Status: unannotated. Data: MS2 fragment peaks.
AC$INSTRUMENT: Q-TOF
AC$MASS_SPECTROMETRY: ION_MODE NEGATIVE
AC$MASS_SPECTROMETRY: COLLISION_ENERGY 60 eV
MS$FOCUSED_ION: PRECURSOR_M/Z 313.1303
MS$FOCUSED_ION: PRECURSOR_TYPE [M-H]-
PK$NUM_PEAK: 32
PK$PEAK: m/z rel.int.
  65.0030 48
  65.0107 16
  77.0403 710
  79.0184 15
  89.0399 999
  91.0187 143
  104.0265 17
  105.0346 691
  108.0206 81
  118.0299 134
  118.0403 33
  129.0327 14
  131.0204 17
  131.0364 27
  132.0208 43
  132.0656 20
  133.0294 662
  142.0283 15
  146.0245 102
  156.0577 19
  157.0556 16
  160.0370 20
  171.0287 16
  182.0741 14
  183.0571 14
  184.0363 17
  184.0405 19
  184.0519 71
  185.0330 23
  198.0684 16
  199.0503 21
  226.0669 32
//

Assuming [M-H]-, subtracting the adduct gives 313.1303 + 1.0073 = 314.1376 Da for the neutral.
Against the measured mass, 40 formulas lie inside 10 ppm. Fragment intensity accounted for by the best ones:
C16H18N4O3 -1.0 ppm, 99%
C10H19N8O2P +2.3 ppm, 98%
C9H18N10OS -3.2 ppm, 97%
C9H15FN10O2 +3.9 ppm, 99%
C13H19FN4O4 -4.6 ppm, 97%
Rather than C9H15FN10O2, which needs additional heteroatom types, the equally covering C16H18N4O3 is selected (-1.0 ppm, RDBE 10).
Fragments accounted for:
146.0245 C8H4NO2-, loss of C8H13N3O
133.0294 C8H5O2-, loss of C8H12N4O
118.0403 C6H4N3-, loss of C10H13NO3
108.0206 C4H2N3O-, loss of C12H15NO2
105.0346 C7H5O-, loss of C9H12N4O2
89.0399 C7H5-, loss of C9H12N4O3
Cleaved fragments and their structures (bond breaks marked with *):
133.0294 *c1coc2cc(O)ccc12
108.0206 *C(=O)Nc1ccn(*)n1
Name: N-{1-[2-(dimethylamino)ethyl]-1H-pyrazol-3-yl}-6-hydroxy-1-benzofuran-3-carboxamide; Formula: C16H18N4O3; SMILES: CN(C)CCn1ccc(NC(=O)c2coc3cc(O)ccc23)n1
